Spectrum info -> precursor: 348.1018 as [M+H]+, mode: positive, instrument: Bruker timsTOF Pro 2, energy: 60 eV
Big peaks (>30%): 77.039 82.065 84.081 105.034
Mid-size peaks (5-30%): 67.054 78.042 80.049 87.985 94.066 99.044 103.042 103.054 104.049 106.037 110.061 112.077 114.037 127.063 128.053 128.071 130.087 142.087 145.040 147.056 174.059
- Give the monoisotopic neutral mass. 347.0940
- Identify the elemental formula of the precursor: C16H18N3O4S+
- List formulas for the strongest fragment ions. 105.034 C7H5O+, 82.065 C5H8N+, 77.039 C6H5+
- Fingerprint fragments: 84.081 = tetrahydropyridinium (piperidine type); 77.039 = phenyl
- Determine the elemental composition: C16H17N3O4S
- SMILES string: c1(-c2ccccc2)nnc(SCC(=O)N2CCC(C(=O)O)CC2)o1
